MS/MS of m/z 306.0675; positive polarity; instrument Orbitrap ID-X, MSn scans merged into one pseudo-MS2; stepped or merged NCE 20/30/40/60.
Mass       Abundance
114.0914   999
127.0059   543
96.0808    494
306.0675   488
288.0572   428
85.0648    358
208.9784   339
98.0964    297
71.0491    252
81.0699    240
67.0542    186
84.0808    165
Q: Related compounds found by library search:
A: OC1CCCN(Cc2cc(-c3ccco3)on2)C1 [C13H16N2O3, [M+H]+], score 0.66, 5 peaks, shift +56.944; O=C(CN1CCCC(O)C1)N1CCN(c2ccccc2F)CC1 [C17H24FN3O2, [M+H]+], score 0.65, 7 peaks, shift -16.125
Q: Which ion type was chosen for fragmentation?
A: [M+H]+
Q: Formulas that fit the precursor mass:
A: C11H16ClN3O3S (+0.4 ppm), C11H14Cl2FN5 (-2.6 ppm), C9H15N5O3S2 (-4.6 ppm); 33 CHNOPSFCl formulas within 5 ppm
Q: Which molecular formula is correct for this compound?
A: C11H16ClN3O3S
Q: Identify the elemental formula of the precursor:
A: C11H17ClN3O3S+
Q: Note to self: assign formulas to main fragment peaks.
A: 127.0059 C5H4ClN2+, 114.0914 C6H12NO+, 96.0808 C6H10N+
Q: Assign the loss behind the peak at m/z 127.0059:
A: C6H13NO3S
Q: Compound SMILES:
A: Nc1ncc(Cl)cc1S(=O)(=O)N1CCCC(O)CC1
